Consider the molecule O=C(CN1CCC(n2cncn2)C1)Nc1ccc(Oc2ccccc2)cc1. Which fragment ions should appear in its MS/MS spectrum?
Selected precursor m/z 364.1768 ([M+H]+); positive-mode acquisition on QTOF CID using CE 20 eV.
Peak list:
strong (>30%): 151.0986 [C7H11N4+] 295.1449 [C18H19N2O2+] 364.1778 [C20H22N5O2+]
medium (5-30%): 82.0662 [C5H8N+]
CCS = 199.3
